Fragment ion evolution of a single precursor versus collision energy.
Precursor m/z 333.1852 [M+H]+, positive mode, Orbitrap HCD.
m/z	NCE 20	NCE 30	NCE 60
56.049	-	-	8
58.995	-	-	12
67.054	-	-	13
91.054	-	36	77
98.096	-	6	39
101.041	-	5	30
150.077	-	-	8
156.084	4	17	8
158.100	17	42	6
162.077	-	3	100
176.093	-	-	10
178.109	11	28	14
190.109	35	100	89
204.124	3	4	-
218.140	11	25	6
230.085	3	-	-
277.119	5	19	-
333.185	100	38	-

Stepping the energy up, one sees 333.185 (C16H25N6S+) lose its lead to 162.077 (C7H8N5+).
1. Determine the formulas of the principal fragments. 218.140 C11H16N5+; 190.109 C9H12N5+; 178.109 C8H12N5+; 162.077 C7H8N5+; 158.100 C8H16NS+; 156.084 C8H14NS+; 101.041 C5H9S+; 98.096 C6H12N+
2. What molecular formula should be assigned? C16H24N6S
3. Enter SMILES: C1CN(c2ncnc3c2ncn3C)CCN(C2CCSCC2)C1
